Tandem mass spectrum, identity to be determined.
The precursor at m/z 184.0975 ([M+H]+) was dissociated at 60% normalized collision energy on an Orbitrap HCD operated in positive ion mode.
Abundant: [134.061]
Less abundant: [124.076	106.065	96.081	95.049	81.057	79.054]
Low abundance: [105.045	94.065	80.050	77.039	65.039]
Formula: C9H13NO3
Smiles: COCc1c(CO)cnc(C)c1O
Name: Ginkgotoxin
Main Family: Ginkgoaceae
